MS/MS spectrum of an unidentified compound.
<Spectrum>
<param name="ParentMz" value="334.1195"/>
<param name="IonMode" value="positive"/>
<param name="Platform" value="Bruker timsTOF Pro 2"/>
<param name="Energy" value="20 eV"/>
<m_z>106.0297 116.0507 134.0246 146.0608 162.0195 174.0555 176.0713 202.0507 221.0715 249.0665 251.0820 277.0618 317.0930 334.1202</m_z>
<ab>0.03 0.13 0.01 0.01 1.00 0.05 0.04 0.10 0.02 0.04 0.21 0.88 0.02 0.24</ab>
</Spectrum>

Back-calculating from [M+H]+, 334.1195 - 1.0073 yields a neutral mass of 333.1122 Da.
For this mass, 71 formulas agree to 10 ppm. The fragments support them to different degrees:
C12H15N9OS +0.6 ppm, 100%
C19H15N3O3 +2.6 ppm, 100%
C9H13F2N9O3 +3.8 ppm, 100%
Parsimony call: C19H15N3O3 (+2.6 ppm, RDBE 14) beats C12H15N9OS, which covers the fragments equally but needs more heteroatom kinds.
Annotated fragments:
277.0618 C16H9N2O3+, loss of C3H7N
251.0820 C15H11N2O2+, loss of C4H5NO
202.0507 C11H8NO3+, loss of C8H8N2
162.0195 C8H4NO3+, loss of C11H12N2
116.0507 C8H6N+, loss of C11H10N2O3
Output: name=N-[(4-cyanophenyl)methyl]-5-(furan-2-yl)-N-(prop-2-en-1-yl)-1,3-oxazole-4-carboxamide; formula=C19H15N3O3; smiles=C=CCN(Cc1ccc(C#N)cc1)C(=O)c1ncoc1-c1ccco1
Caveat: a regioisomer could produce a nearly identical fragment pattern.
